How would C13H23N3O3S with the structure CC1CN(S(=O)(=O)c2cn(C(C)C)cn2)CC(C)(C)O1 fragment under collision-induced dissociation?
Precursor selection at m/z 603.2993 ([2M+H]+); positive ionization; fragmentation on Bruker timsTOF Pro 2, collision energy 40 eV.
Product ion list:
(128.1074 3) [C7H14NO+]
(157.0437 10) [C6H9N2OS+]
(181.1316 5)
(230.0961 23) [C9H16N3O2S+]
(302.1536 100) [C13H24N3O3S+]
CCS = 246.3
